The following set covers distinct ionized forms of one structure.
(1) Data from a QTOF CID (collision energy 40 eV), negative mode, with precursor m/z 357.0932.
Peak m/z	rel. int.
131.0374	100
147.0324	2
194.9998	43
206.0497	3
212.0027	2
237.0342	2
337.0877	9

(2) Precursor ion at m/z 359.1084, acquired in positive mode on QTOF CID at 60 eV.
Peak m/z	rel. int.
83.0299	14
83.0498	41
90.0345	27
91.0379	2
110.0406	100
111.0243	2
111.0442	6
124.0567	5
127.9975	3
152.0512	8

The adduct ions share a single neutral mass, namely 358.1005 from 357.0932 as [M-H]-, 358.1011 from 359.1084 as [M+H]+.
1. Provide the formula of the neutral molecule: C15H19FN2O5S
2. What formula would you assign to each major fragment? from the [M+H]+ precursor, 152.0512 C8H7FNO+, 124.0567 C7H7FN+, 110.0406 C6H5FN+, 83.0498 C5H7O+
3. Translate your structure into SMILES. Fc1ccc(S(=O)(=O)N2CCOCC23CCOC3)cc1NC(C)=O
